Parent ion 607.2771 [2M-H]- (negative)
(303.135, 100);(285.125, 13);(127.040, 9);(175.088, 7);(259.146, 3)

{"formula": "C16H20N2O4", "fragments": "303.135 C16H19N2O4-; 285.125 C16H17N2O3-; 175.088 C10H11N2O-; 127.040 C6H7O3-", "name": "2,2-dimethyl-3-{[3-(2-oxopyrrolidin-1-yl)phenyl]carbamoyl}propanoic acid", "smiles": "CC(C)(CC(=O)Nc1cccc(N2CCCC2=O)c1)C(=O)O", "instrument": "Bruker timsTOF Pro 2", "collision_energy": "40 eV", "ccs": "231.5"}
